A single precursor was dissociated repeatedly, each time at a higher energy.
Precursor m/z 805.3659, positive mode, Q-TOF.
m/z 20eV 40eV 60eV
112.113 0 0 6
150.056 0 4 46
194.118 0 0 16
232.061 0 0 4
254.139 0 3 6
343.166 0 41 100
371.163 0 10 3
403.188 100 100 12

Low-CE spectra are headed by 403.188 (C21H27N2O6+); high-CE spectra are headed by 343.166 (C19H23N2O4+).
adduct: [2M+H]+
fragments: 403.188 C21H27N2O6+, 343.166 C19H23N2O4+, 194.118 C11H16NO2+, 150.056 C8H8NO2+
formula: C21H26N2O6
smiles: COC(=O)C1(NC(=O)C2CC(=O)N(c3ccc4c(c3)OCO4)C2)CCC(C)CC1
name: methyl 1-[1-(1,3-dioxaindan-5-yl)-5-oxopyrrolidine-3-amido]-4-methylcyclohexane-1-carboxylate
